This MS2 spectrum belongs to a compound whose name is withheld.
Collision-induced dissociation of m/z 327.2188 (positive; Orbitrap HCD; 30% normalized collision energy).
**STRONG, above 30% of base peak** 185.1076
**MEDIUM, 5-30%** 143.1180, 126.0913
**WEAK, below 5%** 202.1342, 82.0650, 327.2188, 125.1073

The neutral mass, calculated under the [M+H]+ assumption, is 327.2188 - 1.0073 = 326.2115 Da.
The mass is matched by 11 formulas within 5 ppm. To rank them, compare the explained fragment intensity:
C19H26N4O +2.6 ppm, 100%
C9H24F2N10O +3.9 ppm, 100%
C11H30N6O3S +4.6 ppm, 79%
C16H27FN4O2 -0.9 ppm, 32%
C17H31N2O2P -2.4 ppm, 32%
Parsimony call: C19H26N4O (+2.6 ppm, RDBE 9) beats C9H24F2N10O, which covers the fragments equally but needs more heteroatom kinds.
The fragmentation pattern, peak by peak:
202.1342 C12H16N3+, loss of C7H11NO
185.1076 C12H13N2+, loss of C7H14N2O
143.1180 C7H15N2O+, loss of C12H12N2
126.0913 C7H12NO+, loss of C12H15N3
82.0650 C5H8N+, loss of C14H19N3O
Substructure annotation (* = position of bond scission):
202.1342 *NC(CC)c1ncc(-c2ccccc2)[nH]1
185.1076 *C(CC)c1ncc(-c2ccccc2)[nH]1
143.1180 *NC(=O)CCC1CCNC1
126.0913 *C(=O)CCC1CCNC1
All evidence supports C19H26N4O with the connectivity CCC(NC(=O)CCC1CCNC1)c1ncc(-c2ccccc2)[nH]1.
Similar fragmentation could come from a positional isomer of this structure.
